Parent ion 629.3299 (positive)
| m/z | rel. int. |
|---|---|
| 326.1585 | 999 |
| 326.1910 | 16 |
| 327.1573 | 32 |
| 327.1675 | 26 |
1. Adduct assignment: [2M+Na]+
2. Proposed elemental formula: C15H21N5O2
3. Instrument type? Bruker timsTOF Pro 2
4. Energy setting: 20 eV
5. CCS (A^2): 286.3
